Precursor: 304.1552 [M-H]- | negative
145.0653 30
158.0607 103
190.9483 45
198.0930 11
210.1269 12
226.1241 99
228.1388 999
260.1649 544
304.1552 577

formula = C17H23NO4
neutral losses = CO2 (carbon dioxide) to 260.1649
groups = carboxylic acid, amide, methoxy, benzene ring, piperidine
smiles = CCc1ccccc1C(=O)N1CCCC(COC)(C(=O)O)C1
instrument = Bruker timsTOF Pro 2
collision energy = 20 eV
ccs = 185.8
